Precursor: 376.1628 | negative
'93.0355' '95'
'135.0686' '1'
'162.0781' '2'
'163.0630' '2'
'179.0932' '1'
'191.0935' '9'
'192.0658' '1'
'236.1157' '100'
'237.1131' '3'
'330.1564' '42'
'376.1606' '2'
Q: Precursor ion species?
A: [M+HCOO]-
Q: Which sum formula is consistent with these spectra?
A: C16H21N5O3
Q: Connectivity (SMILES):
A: O=C(NCc1nnc2n1CCC2)NCC(O)COc1ccccc1
Q: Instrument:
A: Bruker timsTOF Pro 2
Q: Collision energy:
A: stepped 20/40/60 eV
Q: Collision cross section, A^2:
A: 188.6
